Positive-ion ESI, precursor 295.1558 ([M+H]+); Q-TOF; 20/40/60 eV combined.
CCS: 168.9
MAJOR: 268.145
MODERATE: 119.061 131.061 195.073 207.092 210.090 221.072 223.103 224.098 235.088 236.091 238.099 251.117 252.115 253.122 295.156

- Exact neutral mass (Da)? 294.1481
- What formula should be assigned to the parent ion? C17H19N4O+
- Main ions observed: 268.145 C16H18N3O+; 253.122 C15H15N3O+; 252.115 C15H14N3O+; 251.117 C16H15N2O+; 235.088 C15H11N2O+; 221.072 C14H9N2O+; 131.061 C8H7N2+; 119.061 C7H7N2+
- Which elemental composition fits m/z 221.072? C14H9N2O+
- What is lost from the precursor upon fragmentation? CHN (hydrogen cyanide) to 268.145
- Which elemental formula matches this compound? C17H18N4O
- Ring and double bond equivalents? 11
- What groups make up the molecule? amide; aniline nitrogen; benzene ring; pyrimidine
- Structure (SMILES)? CN1CCN(C(=O)c2cncnc2C2CC2)c2ccccc21
- Compound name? 1-(4-cyclopropylpyrimidine-5-carbonyl)-4-methyl-1,2,3,4-tetrahydroquinoxaline
